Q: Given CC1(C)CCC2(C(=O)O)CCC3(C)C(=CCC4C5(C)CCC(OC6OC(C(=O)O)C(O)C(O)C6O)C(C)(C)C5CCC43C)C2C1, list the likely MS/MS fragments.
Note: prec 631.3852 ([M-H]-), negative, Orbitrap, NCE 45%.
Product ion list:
[(57.0342, 11);(71.0135, 8);(75.0084, 100);(85.0292, 86);(95.0136, 14);(113.0241, 75);(157.0139, 12);(455.3518, 14)]
